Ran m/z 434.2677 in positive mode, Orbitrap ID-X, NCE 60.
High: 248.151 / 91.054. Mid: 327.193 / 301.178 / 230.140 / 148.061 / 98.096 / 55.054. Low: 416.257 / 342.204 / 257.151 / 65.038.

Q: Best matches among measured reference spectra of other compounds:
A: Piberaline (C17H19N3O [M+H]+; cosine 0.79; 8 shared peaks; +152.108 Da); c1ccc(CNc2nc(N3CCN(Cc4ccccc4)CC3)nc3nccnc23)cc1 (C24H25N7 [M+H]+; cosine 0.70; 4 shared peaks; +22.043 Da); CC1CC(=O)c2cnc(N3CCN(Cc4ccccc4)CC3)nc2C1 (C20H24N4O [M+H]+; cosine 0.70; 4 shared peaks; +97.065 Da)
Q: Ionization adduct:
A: [M+H]+
Q: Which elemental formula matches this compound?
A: C24H31N7O
Q: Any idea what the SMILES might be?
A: CC1CCN(c2nc(C(=O)N3CCN(Cc4ccccc4)CC3)nc3c2cnn3C)CC1
